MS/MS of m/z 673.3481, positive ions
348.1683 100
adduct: [2M+Na]+
neutral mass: 325.1790
formula: C19H23N3O2
fragments: 348.1683 C19H23N3NaO2+
instrument: Bruker timsTOF Pro 2
collision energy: 40 eV
ccs: 260.0
